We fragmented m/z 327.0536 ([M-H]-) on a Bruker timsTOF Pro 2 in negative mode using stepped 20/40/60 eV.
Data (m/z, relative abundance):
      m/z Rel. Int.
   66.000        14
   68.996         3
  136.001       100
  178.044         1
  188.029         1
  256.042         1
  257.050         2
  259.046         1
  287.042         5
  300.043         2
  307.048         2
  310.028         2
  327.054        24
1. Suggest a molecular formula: C13H11F3N4OS
2. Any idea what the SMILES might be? Cc1sc2ncnc(NCc3cc(C(F)(F)F)on3)c2c1C
3. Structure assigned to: 5,6-dimethyl-N-{[5-(trifluoromethyl)-1,2-oxazol-3-yl]methyl}thieno[2,3-d]pyrimidin-4-amine
